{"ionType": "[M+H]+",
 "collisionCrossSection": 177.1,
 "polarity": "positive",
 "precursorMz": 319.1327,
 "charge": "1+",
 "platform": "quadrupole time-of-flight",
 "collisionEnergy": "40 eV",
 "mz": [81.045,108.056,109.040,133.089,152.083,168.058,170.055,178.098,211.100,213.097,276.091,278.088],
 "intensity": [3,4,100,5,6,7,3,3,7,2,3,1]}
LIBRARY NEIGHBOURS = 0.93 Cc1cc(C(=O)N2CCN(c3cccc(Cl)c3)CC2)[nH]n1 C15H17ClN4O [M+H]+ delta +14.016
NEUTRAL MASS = 318.1247
FORMULA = C16H19ClN4O
SMILES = Cc1[nH]cnc1C(=O)N1CCN(c2cccc(Cl)c2C)CC1
